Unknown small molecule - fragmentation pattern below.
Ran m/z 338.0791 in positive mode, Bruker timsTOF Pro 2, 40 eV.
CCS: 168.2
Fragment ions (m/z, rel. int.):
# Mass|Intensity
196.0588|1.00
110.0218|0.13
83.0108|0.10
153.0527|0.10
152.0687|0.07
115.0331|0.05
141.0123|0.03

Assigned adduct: [M+H]+. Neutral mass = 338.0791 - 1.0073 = 337.0718 Da.
Formula: C12H14F3N3O3S, +3.0 ppm, RDBE 6 (one of 95 candidates at 10 ppm).
Going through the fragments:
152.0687 C6H9F3N+, loss of C6H6N2O3S
110.0218 C3H3F3N+, loss of C9H12N2O3S
83.0108 C2H2F3+, loss of C10H13N3O3S
Here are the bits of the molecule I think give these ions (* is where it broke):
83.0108 *CC(F)(F)F
So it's CN(C(=O)C1CCCN1C(=O)OCC(F)(F)F)c1nccs1, which fits C12H14F3N3O3S.
